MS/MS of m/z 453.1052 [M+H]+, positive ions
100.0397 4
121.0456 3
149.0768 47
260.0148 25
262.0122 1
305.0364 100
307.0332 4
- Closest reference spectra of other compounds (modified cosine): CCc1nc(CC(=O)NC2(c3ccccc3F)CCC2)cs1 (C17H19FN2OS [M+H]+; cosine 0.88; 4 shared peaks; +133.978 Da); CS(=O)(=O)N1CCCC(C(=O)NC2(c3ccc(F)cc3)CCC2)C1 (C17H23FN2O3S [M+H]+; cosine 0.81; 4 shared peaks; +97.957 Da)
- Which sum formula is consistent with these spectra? C21H22ClFN2O4S
- Precursor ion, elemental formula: C21H23ClFN2O4S+
- Which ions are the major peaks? 260.0148 C10H11ClNO3S+, 149.0768 C10H10F+, 121.0456 C8H6F+, 100.0397 C4H6NO2+
- Proposed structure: O=C(NC1(c2ccc(F)cc2)CCC1)C1CN(S(=O)(=O)c2ccccc2Cl)CCO1
- MS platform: Bruker timsTOF Pro 2
- Energy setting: 20 eV
- Collision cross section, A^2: 199.2
